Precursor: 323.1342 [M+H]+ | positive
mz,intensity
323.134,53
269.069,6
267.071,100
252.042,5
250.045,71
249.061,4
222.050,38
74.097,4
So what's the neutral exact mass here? 322.1264. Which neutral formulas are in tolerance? C15H19FN4OS (+1.7 ppm), C16H28Cl2S (-6.1 ppm), C12H23FN4OS2 (-8.7 ppm); 47 CHNOPSFCl formulas within 10 ppm. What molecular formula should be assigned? C15H19FN4OS. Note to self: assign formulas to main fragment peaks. 267.071 C11H12FN4OS+, 250.045 C11H9FN3OS+, 249.061 C11H10FN4S+, 222.050 C10H9FN3S+, 74.097 C4H12N+. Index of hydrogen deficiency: 8. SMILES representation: O=C(CNc1nnc(Cc2ccc(F)cc2)s1)NC(C)(C)C. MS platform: Bruker timsTOF Pro 2. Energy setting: 20 eV. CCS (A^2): 183.3.
